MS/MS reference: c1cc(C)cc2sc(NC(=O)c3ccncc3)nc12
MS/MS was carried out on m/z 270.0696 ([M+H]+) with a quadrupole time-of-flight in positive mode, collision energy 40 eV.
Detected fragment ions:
m_z=78.034 i=6 ann=C5H4N+
m_z=79.042 i=39 ann=C5H5N+
m_z=80.049 i=100 ann=C5H6N+
m_z=164.017 i=12
m_z=191.028 i=55 ann=C9H7N2OS+
m_z=215.064 i=18
m_z=227.063 i=13
m_z=242.075 i=35 ann=C13H12N3S+
